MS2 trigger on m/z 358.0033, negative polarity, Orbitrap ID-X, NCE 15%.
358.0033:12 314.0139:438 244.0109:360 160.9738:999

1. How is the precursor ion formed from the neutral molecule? [M-H]-
2. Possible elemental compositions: C8H17Cl2F2N3O2S2 (-0.4 ppm), C11H12F3NO5S2 (-0.9 ppm), C9H13Cl2FN5O3P (-3.2 ppm), C10H7F5N3O4P (+3.2 ppm); 68 CHNOPSFCl formulas within 5 ppm
3. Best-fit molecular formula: C11H12F3NO5S2
4. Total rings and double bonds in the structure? 5
5. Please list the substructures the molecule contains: carboxylic acid; alcohol; sulfonamide; pyrrolidine; thiophene; trifluoromethyl
6. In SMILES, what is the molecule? Cc1csc(C(=O)O)c1S(=O)(=O)N1CCC(O)(C(F)(F)F)C1
